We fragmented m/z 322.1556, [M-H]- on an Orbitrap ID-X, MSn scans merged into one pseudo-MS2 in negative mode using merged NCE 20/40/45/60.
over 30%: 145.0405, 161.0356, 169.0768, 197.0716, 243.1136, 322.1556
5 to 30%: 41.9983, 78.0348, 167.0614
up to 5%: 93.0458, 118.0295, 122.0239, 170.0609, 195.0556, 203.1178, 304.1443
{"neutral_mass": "323.1634", "candidate_formulas": "C19H21N3O2 (-1.5 ppm), C10H23FN7O2P (-1.9 ppm), C13H27Cl2N5 (-4.6 ppm); 14 CHNOPSFCl formulas within 5 ppm", "formula": "C19H21N3O2", "diagnostic_ions": "41.9983 = cyanate", "groups": "amide; benzene ring; pyridine", "smiles": "c1cnccc1C(=O)Nc1ccccc1C(=O)NC1CCCCC1"}
